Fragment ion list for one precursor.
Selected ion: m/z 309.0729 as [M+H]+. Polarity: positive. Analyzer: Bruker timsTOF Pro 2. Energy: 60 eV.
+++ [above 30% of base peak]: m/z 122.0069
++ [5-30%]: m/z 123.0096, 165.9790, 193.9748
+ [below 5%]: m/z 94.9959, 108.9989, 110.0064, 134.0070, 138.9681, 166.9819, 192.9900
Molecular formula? C14H16N2O2S2
Write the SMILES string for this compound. CC1(C)CN(C(=O)c2csc(-c3cccs3)n2)CCO1
